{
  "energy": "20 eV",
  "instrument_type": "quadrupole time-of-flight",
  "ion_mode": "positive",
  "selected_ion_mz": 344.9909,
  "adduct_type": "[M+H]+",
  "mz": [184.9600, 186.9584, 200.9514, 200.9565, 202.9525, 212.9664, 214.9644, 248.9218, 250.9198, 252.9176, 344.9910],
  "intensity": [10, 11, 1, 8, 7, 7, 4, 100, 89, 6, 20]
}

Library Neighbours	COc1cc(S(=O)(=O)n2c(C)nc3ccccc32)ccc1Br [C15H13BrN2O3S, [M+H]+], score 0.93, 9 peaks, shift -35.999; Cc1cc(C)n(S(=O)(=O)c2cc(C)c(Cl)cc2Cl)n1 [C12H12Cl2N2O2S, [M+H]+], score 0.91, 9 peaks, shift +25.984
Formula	C12H13BrN2O3S
Precursor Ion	C12H14BrN2O3S+
Fragments	248.9218 C7H6BrO3S+, 184.9600 C7H6BrO+
Smiles	COc1cc(S(=O)(=O)n2nc(C)cc2C)ccc1Br
